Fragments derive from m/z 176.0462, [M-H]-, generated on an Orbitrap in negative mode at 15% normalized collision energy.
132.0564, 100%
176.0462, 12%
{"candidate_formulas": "C8H7N3O2 (-2.0 ppm)", "formula": "C8H7N3O2", "fragments": "132.0564 C7H6N3-", "smiles": "Cc1c(C(=O)O)cnc2ccnn12"}
